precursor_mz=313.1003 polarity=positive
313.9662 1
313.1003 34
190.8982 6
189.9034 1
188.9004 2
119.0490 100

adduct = [M+H]+
neutral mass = 312.0932
formula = C17H16N2O2S
fragments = 119.0490 C8H7O+
smiles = c1(NC(=O)c2ccccc2C)nc2ccc(OCC)cc2s1
instrument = Orbitrap ID-X
collision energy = NCE 20
